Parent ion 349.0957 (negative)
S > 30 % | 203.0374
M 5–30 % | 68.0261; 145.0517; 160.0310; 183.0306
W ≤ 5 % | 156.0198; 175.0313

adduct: [M-H]-
neutral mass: 350.1040
candidate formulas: C16H11FN8O (-2.9 ppm), C15H15F5N2O2 (-6.8 ppm), C17H18O8 (+8.0 ppm); 108 CHNOPSFCl formulas within 10 ppm
formula: C16H11FN8O
fragments: 203.0374 C9H4FN4O-; 183.0306 C9H3N4O-; 160.0310 C8H3FN3-; 145.0517 C7H5N4-; 68.0261 C2H2N3-
smiles: O=C(Nc1ccc(F)c(-c2nc[nH]n2)c1)c1ccnc(-n2cncn2)c1
name: N-[4-fluoro-3-(1H-1,2,4-triazol-3-yl)phenyl]-2-(1H-1,2,4-triazol-1-yl)pyridine-4-carboxamide
instrument: Bruker timsTOF Pro 2
collision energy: 40 eV
ccs: 182.0
